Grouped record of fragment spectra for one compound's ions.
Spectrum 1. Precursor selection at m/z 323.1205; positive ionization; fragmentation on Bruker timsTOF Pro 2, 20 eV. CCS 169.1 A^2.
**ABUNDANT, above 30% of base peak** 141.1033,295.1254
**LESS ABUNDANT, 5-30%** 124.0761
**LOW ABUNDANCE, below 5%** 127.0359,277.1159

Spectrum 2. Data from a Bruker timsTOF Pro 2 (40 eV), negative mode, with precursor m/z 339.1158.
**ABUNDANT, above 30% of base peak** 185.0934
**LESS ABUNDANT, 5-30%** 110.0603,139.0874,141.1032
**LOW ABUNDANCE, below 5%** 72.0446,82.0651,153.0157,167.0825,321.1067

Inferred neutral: 340.1238 from 323.1205 as [M+H-H2O]+, 340.1231 from 339.1158 as [M-H]-
formula	C16H18F2N2O4
fragments	from the [M+H-H2O]+ precursor, 295.1254 C15H17F2N2O2+; 277.1159 C15H15F2N2O+; 141.1033 C7H13N2O+; 127.0359 C7H5F2+; 124.0761 C7H10NO+
smiles	CNC(=O)C1CCC(C(=O)O)N(C(=O)Cc2cccc(F)c2F)C1
name	(2S,5S)-1-[2-(2,3-difluorophenyl)acetyl]-5-(methylcarbamoyl)piperidine-2-carboxylic acid
